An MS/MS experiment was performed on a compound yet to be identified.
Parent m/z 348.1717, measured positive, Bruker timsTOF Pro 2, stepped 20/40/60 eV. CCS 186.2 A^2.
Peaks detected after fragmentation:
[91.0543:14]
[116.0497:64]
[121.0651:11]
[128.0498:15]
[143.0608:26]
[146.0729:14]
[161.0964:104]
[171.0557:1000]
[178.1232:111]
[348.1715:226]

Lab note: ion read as [M+H]+, so M = 348.1717 - 1.0073 = 347.1644 Da.
51 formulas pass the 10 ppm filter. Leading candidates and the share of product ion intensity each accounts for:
C18H22FN3O3 -0.3 ppm, 100%
C9H24F2N7O3P -0.6 ppm, 90%
C21H21N3O2 +3.0 ppm, 100%
C18H25N3O2S -6.7 ppm, 100%
C14H18FN9O +7.5 ppm, 100%
Tie-break: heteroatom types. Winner C21H21N3O2 (+3.0 ppm, RDBE 13); runner-up C18H22FN3O3 needs more element kinds.
Fragments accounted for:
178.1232 C11H16NO+, loss of C10H6N2O
171.0557 C10H7N2O+, loss of C11H15NO
161.0964 C11H13O+, loss of C10H9N3O
116.0497 C8H6N+, loss of C13H16N2O2
Best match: COc1ccc(C2CCCN2C(=O)Nc2cccc3cnccc23)cc1 [C21H21N3O2]
